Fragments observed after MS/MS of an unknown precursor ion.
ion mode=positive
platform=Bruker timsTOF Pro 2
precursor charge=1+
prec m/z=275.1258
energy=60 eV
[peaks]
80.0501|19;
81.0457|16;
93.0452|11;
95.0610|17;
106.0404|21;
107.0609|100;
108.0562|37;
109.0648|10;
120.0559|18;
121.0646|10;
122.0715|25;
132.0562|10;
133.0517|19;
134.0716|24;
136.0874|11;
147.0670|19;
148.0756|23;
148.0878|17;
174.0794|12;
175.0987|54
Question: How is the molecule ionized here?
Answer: [M+H]+
Question: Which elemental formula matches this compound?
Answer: C12H14N6O2
Question: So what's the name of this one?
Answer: 8-(3,5-dimethyl-1H-pyrazol-1-yl)-3,7-dimethyl-2,3,6,7-tetrahydro-1H-purine-2,6-dione
Question: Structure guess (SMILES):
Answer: c1(=O)[nH]c(=O)c2c(nc(-n3nc(C)cc3C)n2C)n1C
